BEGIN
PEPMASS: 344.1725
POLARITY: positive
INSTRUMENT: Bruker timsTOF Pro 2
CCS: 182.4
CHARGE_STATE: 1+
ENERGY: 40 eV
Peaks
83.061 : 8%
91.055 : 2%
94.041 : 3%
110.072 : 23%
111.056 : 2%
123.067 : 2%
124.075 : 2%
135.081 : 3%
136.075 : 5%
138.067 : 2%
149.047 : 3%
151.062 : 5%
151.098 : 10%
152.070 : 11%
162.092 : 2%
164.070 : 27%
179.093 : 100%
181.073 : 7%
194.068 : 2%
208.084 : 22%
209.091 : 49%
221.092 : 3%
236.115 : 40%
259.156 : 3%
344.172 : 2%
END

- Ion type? [M+H]+
- Based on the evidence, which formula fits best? C17H21N5O3
- Is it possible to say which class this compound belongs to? Organoheterocyclic compounds > Imidazopyrimidines
- Functional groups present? aniline nitrogen; benzene ring; imidazole; pyrimidine
- Structure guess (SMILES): c1(=O)n(C)c(=O)c2c(nc(NCCOc3cccc(C)c3)n2C)n1C
